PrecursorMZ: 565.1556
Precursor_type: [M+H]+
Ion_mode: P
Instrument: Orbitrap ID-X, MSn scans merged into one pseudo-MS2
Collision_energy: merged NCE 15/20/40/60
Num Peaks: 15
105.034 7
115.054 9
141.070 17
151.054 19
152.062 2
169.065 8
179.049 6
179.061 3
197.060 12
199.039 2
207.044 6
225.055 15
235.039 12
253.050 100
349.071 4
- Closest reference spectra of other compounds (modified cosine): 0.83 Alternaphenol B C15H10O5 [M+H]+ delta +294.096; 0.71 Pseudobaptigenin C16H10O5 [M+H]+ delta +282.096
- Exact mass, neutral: 564.1479
- Formulas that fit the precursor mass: C18H30ClFN4O13 (+0.2 ppm), C26H28O14 (+0.7 ppm), C23H35Cl2N4O4PS (-1.9 ppm), C33H21N6O2P (+3.5 ppm); 380 CHNOPSFCl formulas within 5 ppm
- Formula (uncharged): C26H28O14
- What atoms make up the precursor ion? C26H29O14+
- Determine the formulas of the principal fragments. 253.050 C15H9O4+; 235.039 C15H7O3+; 225.055 C14H9O3+; 197.060 C13H9O2+; 105.034 C7H5O+
- How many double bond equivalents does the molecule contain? 13
- Classification: Benzenoids > Anthracenes > Anthraquinones
- Can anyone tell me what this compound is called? Lucidin-3-O-primveroside
- Deduced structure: O=C1c2ccccc2C(=O)c2c1cc(OC1OC(COC3OCC(O)C(O)C3O)C(O)C(O)C1O)c(CO)c2O
